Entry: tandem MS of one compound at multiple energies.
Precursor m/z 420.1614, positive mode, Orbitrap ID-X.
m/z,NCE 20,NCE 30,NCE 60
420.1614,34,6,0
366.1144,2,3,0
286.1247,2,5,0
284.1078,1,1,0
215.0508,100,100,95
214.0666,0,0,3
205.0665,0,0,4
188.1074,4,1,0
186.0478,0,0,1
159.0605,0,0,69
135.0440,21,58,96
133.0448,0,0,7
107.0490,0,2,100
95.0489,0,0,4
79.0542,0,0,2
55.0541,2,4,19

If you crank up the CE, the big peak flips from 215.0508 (C13H8FO2+) to 107.0490 (C7H7O+).
Question: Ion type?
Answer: [M+H]+
Question: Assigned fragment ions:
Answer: 215.0508 C13H8FO2+; 159.0605 C11H8F+; 135.0440 C8H7O2+; 107.0490 C7H7O+; 55.0541 C4H7+
Question: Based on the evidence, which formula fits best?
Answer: C25H22FNO4
Question: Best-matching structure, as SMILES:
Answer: O=C(O)c1ccc(CN(CC2CC2)C(=O)c2ccc(Oc3ccccc3F)cc2)cc1
